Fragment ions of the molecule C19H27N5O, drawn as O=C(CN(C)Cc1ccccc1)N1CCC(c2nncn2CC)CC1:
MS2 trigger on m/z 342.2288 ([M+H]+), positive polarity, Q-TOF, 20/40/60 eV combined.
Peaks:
mz,intensity,formula
91.055,999,C7H7+
134.097,611,C9H12N+
193.146,142,C10H17N4+
221.140,28,C11H17N4O+
342.229,991,C19H28N5O+
CCS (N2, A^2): 177.0
